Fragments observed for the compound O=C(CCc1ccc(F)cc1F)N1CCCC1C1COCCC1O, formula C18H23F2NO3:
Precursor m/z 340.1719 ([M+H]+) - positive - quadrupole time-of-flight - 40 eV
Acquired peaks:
# Dominant (>30%)
70.0659 [C4H8N+] 124.1127 [C8H14N+] 127.0360 [C7H5F2+] 136.1127 141.0516 [C8H7F2+] 154.1233 [C9H16NO+]
# Intermediate (5-30%)
107.0868 108.0813 [C7H10N+] 110.0973 [C7H12N+] 121.0462 134.0965 [C9H12N+] 172.1349 [C9H18NO2+] 322.1598 [C18H22F2NO2+]
# Minor (<5%)
79.0580 91.0555 93.0704 [C7H9+] 109.0887 [C7H11N+] 137.0969 169.0454 [C9H7F2O+] 292.1510 [C17H20F2NO+]
CCS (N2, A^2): 171.5
